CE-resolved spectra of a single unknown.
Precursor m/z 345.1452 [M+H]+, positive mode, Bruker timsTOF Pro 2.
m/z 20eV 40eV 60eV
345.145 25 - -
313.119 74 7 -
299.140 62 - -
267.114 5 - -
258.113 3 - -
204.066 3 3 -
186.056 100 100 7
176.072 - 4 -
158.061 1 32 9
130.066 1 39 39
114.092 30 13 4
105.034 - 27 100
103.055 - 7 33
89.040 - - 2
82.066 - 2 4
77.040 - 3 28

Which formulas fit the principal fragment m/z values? 313.119 C17H17N2O4+, 299.140 C17H19N2O3+, 186.056 C11H8NO2+, 158.061 C10H8NO+, 130.066 C9H8N+, 114.092 C6H12NO+, 77.040 C6H5+. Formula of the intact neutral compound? C18H20N2O5. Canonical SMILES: COCC1(C(=O)O)CCCN1C(=O)c1nc(C)oc1-c1ccccc1. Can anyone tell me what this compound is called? 2-(methoxymethyl)-1-(2-methyl-5-phenyl-1,3-oxazole-4-carbonyl)pyrrolidine-2-carboxylic acid.
